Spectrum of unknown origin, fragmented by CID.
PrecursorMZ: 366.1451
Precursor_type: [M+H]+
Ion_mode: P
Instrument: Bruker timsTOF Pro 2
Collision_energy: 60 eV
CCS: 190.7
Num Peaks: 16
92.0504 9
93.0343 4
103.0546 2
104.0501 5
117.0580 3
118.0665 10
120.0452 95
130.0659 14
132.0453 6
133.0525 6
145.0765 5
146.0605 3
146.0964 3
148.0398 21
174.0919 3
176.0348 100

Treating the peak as [M+H]+ leaves a neutral of 366.1451 - 1.0073 = 365.1378 Da.
With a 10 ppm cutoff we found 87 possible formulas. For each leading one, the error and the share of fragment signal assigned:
C20H19N3O4 +0.7 ppm, 100%
C13H19N9O2S -1.1 ppm, 100%
C17H20FN3O5 -2.4 ppm, 100%
Result: C20H19N3O4 (+0.7 ppm, RDBE 13). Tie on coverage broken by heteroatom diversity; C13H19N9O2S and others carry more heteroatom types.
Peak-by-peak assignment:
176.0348 C9H6NO3+, loss of C11H14N2O
148.0398 C8H6NO2+, loss of C12H14N2O2
145.0765 C9H9N2+, loss of C11H11NO4
133.0525 C8H7NO+, loss of C12H13N2O3
132.0453 C8H6NO+, loss of C12H14N2O3
130.0659 C9H8N+, loss of C11H12N2O4
120.0452 C7H6NO+, loss of C13H14N2O3
118.0665 C8H8N+, loss of C12H12N2O4
92.0504 C6H6N+, loss of C14H14N2O4
Output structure Cn1c(=O)oc2c(C(=O)Nc3cccc(N4CCCCC4=O)c3)cccc21, formula C20H19N3O4.
